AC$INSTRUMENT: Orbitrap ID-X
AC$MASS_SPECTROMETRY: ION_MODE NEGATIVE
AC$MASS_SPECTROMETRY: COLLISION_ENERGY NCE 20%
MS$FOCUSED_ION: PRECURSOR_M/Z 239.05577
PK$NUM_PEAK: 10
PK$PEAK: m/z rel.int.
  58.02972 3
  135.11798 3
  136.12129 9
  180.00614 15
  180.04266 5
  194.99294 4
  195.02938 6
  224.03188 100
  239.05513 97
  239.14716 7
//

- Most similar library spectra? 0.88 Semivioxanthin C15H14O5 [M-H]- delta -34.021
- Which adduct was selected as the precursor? [M-H]-
- Monoisotopic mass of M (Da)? 240.0634
- Anyone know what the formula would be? C11H12O6
- Annotate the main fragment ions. 224.03188 C10H8O6-; 195.02938 C9H7O5-; 180.04266 C9H8O4-; 180.00614 C8H4O5-
- Annotated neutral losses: CH3 (a methyl radical) to 224.03188
- What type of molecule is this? Benzene and substituted derivatives / Benzoic acids and derivatives
- Substructure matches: lactone; phenol; alcohol; methoxy; benzene ring
- SMILES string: Oc1c(OC)c(O)cc2c1C(C(C)O)OC2=O
